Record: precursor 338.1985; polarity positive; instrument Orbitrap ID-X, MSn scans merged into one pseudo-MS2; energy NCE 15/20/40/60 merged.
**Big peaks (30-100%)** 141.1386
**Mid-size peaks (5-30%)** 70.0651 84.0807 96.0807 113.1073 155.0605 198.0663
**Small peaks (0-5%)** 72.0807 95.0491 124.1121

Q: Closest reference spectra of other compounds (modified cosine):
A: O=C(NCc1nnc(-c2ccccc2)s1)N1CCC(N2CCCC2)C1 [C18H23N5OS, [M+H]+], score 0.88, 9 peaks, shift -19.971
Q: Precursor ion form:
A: [M+H]+
Q: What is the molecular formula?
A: C19H23N5O
Q: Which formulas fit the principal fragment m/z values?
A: 141.1386 C8H17N2+, 113.1073 C6H13N2+, 70.0651 C4H8N+
Q: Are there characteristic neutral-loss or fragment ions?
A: 70.0651 = pyrrolinium (proline/pyrrolidine immonium)
Q: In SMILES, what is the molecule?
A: O=C(Nc1ccc(-c2ccccc2)nn1)N1CCC(N2CCCC2)C1
